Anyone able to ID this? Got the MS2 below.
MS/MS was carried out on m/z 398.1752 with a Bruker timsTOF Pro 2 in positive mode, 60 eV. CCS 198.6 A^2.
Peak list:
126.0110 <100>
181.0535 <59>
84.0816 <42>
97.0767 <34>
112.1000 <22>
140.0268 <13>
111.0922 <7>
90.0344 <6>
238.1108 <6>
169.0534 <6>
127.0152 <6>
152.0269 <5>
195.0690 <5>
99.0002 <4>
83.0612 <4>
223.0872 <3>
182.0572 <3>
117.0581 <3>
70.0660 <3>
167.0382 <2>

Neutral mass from [M+H]+: 398.1752 - 1.0073 = 397.1679 Da.
98 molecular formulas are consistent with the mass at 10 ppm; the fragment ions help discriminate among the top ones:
C16H21F2N7O3 +1.3 ppm, 99%
C19H23N7OS -1.4 ppm, 99%
C18H27N3O5S +2.0 ppm, 99%
C21H24ClN5O +2.5 ppm, 99%
C21H24ClN5O and C16H21F2N7O3 explain the fragments about equally well. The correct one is C21H24ClN5O (+2.5 ppm, RDBE 12).
Fragment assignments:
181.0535 C9H10ClN2+, loss of C12H15N3O
126.0110 C6H5ClN+, loss of C15H20N4O
112.1000 C6H12N2+, loss of C15H13ClN3O
97.0767 C5H9N2+, loss of C16H16ClN3O
84.0816 C5H10N+, loss of C16H15ClN4O
The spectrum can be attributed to 1-[(3-chloropyridin-4-yl)methyl]-4-{1-[3-(4-methylphenyl)-1,2,4-oxadiazol-5-yl]ethyl}piperazine, C21H24ClN5O, Cc1ccc(-c2noc(C(C)N3CCN(Cc4ccncc4Cl)CC3)n2)cc1.
